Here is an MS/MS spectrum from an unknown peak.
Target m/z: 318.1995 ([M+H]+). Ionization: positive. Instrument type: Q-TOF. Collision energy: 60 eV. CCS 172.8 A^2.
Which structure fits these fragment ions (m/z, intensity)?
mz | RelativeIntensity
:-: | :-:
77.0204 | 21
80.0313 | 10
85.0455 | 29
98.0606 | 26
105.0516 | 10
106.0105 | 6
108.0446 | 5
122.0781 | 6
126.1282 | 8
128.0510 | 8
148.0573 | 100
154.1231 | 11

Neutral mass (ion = [M+H]+): 318.1995 - 1.0073 = 317.1922 Da.
10 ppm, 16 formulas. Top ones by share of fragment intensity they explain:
C17H29ClFNO +0.2 ppm, 34%
C16H29FNO2P +0.7 ppm, 37%
C15H25F2N3O2 +2.3 ppm, 100%
C15H28FN3OS -4.7 ppm, 37%
C18H24FN3O +5.9 ppm, 37%
The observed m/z 77.0204 matches C3H3F2+, which is contained in C15H25F2N3O2 and absent from C18H24FN3O.
The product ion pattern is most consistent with C15H25F2N3O2 (mass error +2.3 ppm, RDBE 4).
What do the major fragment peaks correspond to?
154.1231 C9H16NO+, loss of C6H10F2N2O
148.0573 C6H8F2NO+, loss of C9H18N2O
98.0606 C5H8NO+, loss of C10H18F2N2O
85.0455 C5H6F+, loss of C10H20FN3O2
77.0204 C3H3F2+, loss of C12H23N3O2
Fragment-to-structure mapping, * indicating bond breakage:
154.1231 *CC(C)(C)C(=O)N1CCCC1
148.0573 *C(=O)N1CCCC1C(F)F
98.0606 *C(=O)N1CCCC1
77.0204 *CC(*)C(F)F
The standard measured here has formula C15H25F2N3O2 and structure FC(F)C1CCCN1C(=O)NCC(C)(C)C(=O)N1CCCC1.
